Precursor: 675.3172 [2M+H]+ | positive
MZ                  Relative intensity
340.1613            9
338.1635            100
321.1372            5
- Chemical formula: C17H24ClN3O2
- Structural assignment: CC(C)(C)CN1CCCC(Nc2ccc(Cl)c(C(N)=O)c2)C1=O
- MS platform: Bruker timsTOF Pro 2
- Collision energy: 20 eV
- Collision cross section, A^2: 249.8
